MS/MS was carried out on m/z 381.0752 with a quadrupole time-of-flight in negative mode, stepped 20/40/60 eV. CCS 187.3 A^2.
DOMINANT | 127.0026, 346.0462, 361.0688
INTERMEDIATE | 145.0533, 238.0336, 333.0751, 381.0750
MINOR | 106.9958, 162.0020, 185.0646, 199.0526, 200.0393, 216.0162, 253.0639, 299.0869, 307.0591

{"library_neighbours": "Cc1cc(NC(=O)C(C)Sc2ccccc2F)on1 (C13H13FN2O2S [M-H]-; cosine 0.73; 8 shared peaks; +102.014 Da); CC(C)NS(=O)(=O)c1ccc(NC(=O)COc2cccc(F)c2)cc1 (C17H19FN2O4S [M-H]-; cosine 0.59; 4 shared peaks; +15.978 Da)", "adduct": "[M-H]-", "formula": "C17H19FN2O3S2", "fragments": "361.0688 C17H17N2O3S2-; 346.0462 C16H14N2O3S2-; 238.0336 C14H8NOS-; 145.0533 C9H7NO-; 127.0026 C6H4FS-", "smiles": "CC(Sc1ccccc1F)C(=O)Nc1cccc(S(=O)(=O)N(C)C)c1"}
